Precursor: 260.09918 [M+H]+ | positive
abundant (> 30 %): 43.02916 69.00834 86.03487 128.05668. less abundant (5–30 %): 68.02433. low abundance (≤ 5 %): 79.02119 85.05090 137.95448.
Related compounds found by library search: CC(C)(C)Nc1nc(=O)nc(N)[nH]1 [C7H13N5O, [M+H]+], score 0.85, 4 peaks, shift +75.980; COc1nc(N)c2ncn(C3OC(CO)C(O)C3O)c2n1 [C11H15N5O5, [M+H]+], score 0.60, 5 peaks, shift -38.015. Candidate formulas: C14H11F2N3 (-0.8 ppm), C8H13N5O5 (+0.9 ppm), C8H19ClFN3OS (-0.9 ppm), C9H17N5S2 (-2.4 ppm), C9H9N9O (-4.3 ppm); 8 CHNOPSFCl formulas within 5 ppm. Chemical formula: C8H13N5O5. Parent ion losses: C5H8O4 (an anhydropentose) to 128.05668. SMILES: Nc1nc(N)n(C2OC(CO)C(O)C2O)c(=O)n1. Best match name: 6-Amino-5-azacytidine. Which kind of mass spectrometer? Orbitrap ID-X, MSn scans merged into one pseudo-MS2. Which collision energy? merged NCE 15/20/40/60.
